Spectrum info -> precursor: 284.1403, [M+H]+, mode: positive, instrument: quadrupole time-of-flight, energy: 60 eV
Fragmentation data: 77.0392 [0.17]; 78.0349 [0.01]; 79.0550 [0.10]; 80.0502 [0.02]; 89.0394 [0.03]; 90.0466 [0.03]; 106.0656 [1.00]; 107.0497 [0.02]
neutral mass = 283.1321
precursor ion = C16H18N3O2+
fragments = 106.0656 C7H8N+; 79.0550 C6H7+; 77.0392 C6H5+
diagnostic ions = 77.0392 = phenyl
formula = C16H17N3O2
rdbe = 10
groups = amide; benzene ring; pyrimidine
smiles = NC(=O)c1ccc(Cn2cnc(C3CCC3)cc2=O)cc1
